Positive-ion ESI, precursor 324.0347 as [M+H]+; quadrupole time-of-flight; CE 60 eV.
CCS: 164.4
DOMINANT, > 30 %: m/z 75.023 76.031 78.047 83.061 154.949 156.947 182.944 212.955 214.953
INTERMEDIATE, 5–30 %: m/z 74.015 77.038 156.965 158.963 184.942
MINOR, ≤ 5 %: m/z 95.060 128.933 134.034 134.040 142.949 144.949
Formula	C13H14BrN3O2
Name	[(7-bromo-1,3-dioxaindan-5-yl)methyl][(1-methyl-1H-pyrazol-5-yl)methyl]amine
Smiles	Cn1nccc1CNCc1cc(Br)c2c(c1)OCO2
